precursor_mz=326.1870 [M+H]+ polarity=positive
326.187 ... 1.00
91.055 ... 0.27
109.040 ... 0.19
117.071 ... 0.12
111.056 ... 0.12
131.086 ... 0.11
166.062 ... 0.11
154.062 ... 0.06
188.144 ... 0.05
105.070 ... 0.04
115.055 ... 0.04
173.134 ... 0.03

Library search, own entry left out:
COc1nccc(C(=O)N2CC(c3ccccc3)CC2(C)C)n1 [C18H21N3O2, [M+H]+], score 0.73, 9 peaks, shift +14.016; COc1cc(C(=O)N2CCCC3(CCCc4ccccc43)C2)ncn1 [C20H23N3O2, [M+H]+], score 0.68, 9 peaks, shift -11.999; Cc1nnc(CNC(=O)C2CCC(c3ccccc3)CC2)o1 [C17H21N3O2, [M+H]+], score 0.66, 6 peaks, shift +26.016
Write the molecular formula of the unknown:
C19H23N3O2
Which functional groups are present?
amide, methoxy, benzene ring, piperidine, pyrimidine
SMILES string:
COc1nccc(C(=O)N2CCCCC2CCc2ccccc2)n1
Instrument:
Bruker timsTOF Pro 2
Which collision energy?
20/40/60 eV combined
CCS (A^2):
172.1
